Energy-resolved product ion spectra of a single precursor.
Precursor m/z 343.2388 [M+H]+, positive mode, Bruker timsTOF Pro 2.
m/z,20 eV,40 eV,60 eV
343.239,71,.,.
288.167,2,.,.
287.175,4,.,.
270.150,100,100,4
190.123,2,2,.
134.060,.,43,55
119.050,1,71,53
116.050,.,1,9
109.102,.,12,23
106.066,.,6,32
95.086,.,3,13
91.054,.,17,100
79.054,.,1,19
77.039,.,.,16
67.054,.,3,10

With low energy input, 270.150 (C17H20NO2+) is the prominent product ion; with high energy input, 91.054 (C7H7+) is.
fragments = 270.150 C17H20NO2+, 134.060 C8H8NO+, 119.050 C8H7O+, 109.102 C8H13+, 106.066 C7H8N+, 95.086 C7H11+, 91.054 C7H7+, 79.054 C6H7+
formula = C21H30N2O2
name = 3-[(2-{bicyclo[2.2.1]heptan-2-yl}acetamido)methyl]-N-(butan-2-yl)benzamide
smiles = CCC(C)NC(=O)c1cccc(CNC(=O)CC2CC3CCC2C3)c1
